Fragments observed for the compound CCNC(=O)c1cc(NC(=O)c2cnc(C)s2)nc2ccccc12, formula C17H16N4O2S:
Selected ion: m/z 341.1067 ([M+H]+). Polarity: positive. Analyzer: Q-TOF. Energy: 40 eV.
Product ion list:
major, over 30%: 126.001 [C5H4NOS+],98.006 [C4H4NS+] | moderate, 5 to 30%: 100.022 [C4H6NS+],242.093 [C13H12N3O2+],199.087 [C12H11N2O+],128.050 [C9H6N+],217.097,216.114 [C12H14N3O+]
